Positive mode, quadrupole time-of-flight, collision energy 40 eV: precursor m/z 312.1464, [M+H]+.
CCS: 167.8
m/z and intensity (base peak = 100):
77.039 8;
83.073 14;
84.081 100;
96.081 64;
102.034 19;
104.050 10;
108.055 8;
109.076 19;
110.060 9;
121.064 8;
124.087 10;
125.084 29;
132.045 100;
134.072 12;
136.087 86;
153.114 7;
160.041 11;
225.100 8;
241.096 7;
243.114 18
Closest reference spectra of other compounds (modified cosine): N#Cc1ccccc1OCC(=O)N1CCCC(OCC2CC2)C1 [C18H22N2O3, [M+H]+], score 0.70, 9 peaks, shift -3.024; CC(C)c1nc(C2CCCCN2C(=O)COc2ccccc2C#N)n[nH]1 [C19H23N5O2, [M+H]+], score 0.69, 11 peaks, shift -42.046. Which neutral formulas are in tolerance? C16H17N5O2 (+2.9 ppm), C16H25NOS2 (+4.4 ppm), C11H18ClN9 (+5.6 ppm); 28 CHNOPSFCl formulas within 10 ppm. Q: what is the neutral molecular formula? C16H17N5O2. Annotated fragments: 243.114 C14H15N2O2+; 136.087 C7H10N3+; 132.045 C8H6NO+; 109.076 C6H9N2+; 102.034 C7H4N+; 96.081 C6H10N+; 84.081 C5H10N+; 83.073 C5H9N+. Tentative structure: N#Cc1ccccc1OCC(=O)N1CCCCC1c1nc[nH]n1. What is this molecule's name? 2-{2-oxo-2-[2-(1H-1,2,4-triazol-3-yl)piperidin-1-yl]ethoxy}benzonitrile.
